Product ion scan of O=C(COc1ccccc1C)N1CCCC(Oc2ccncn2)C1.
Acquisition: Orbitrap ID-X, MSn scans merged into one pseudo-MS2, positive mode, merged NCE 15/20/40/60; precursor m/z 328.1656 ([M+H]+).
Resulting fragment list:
(232.1335 100) C14H18NO2+,(91.0541 46) C7H7+,(125.0834 30) C7H11NO+,(121.0646 26) C8H9O+,(68.0494 22) C4H6N+,(83.0728 19) C5H9N+,(82.0650 16) C5H8N+,(84.0806 14) C5H10N+
